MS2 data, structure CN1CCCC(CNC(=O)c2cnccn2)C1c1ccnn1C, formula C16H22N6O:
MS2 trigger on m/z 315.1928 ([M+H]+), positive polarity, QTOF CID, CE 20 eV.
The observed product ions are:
m/z	Rel. Int.
83.0609	2
110.0968	30
135.0920	3
149.1078	4
161.1076	10
180.1498	9
192.1500	40
233.1399	12
266.1408	3
284.1509	100
315.1931	49
